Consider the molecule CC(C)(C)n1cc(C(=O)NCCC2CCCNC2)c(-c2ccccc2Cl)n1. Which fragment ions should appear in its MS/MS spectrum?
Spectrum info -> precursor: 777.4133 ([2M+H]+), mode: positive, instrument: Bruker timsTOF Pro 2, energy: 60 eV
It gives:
- small peaks (<5%): 83.070
- mid-size peaks (5-30%): 205.017, 333.148
- big peaks (>30%): 389.211
Ion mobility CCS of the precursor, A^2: 286.2
